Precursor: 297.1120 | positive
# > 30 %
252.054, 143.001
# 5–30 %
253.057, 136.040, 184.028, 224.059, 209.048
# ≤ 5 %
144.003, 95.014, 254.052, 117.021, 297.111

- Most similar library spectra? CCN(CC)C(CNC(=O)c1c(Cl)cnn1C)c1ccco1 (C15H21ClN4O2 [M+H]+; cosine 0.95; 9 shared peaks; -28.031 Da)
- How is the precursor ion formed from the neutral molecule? [M+H]+
- Mass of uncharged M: 296.1040
- What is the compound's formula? C13H17ClN4O2
- Label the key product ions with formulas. 252.054 C11H11ClN3O2+, 143.001 C5H4ClN2O+, 136.040 C7H6NO2+
- Structural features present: amide; tertiary amine; furan; pyrazole; aryl chloride
- Structure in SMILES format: CN(C)C(CNC(=O)c1c(Cl)cnn1C)c1ccco1
- MS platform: Bruker timsTOF Pro 2
- Which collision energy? 20 eV
- Collision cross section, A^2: 167.2
